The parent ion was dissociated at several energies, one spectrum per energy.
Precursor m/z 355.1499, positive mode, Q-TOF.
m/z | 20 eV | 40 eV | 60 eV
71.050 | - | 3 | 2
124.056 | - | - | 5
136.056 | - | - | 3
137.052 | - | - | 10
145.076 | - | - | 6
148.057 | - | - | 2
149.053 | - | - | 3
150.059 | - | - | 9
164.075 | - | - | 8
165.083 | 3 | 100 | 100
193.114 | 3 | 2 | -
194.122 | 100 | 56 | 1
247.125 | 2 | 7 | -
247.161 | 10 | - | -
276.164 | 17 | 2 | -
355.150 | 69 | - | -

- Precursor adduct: [M+H]+
- Give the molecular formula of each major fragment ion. 276.164 C16H21FN2O+, 165.083 C9H10FN2+
- Proposed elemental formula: C17H23FN2O3S
- Annotation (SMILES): CCCN1CCN(C(=O)C2(S(C)(=O)=O)CCC2)c2cc(F)ccc21
